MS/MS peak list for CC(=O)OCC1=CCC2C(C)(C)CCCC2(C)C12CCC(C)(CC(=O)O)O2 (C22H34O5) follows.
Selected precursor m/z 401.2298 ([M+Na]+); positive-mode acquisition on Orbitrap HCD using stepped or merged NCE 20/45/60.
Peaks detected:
Abundant, above 30% of base peak: m/z 401.2302 [C22H34NaO5+]
Less abundant, 5-30%: m/z 341.2085 [C20H30NaO3+]
Low abundance, below 5%: m/z 83.0101 [C2H4NaO2+]
